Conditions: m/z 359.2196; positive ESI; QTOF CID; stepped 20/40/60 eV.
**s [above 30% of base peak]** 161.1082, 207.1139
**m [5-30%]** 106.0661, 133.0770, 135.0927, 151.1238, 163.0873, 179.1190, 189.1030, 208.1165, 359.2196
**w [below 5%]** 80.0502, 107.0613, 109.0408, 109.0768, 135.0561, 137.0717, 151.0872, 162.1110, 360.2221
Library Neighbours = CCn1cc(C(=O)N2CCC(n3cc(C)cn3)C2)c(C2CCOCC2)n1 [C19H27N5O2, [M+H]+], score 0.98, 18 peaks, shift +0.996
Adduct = [M+H]+
Formula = C18H26N6O2
Smiles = O=C(c1cn(CC)nc1C1CCOCC1)N1CCCC(n2ccnn2)C1
